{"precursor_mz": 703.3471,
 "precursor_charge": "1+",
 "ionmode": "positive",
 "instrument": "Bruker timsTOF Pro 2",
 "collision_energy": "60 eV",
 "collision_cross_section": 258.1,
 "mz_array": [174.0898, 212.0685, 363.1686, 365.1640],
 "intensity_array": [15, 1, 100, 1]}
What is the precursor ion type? [2M+Na]+. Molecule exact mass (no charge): 340.1787. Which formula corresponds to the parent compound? C20H24N2O3. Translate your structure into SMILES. CC(NC(=O)NC(CO)Cc1ccccc1)C1COc2ccccc21.
